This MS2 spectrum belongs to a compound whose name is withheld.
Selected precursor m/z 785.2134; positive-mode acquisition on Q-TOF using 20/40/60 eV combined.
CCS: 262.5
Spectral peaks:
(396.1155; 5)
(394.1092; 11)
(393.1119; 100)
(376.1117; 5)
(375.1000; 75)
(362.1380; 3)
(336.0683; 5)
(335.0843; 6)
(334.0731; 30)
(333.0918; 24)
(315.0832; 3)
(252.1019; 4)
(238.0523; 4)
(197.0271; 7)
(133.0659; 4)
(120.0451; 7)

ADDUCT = [2M+H]+
FORMULA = C18H20N2O6S
GROUPS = carboxylic acid; amide; methoxy; aniline nitrogen; sulfonamide; benzene ring
NAME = 3-[5-(2-acetamidoethyl)-2-methoxybenzenesulfonamido]benzoic acid
SMILES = COc1ccc(CCNC(C)=O)cc1S(=O)(=O)Nc1cccc(C(=O)O)c1
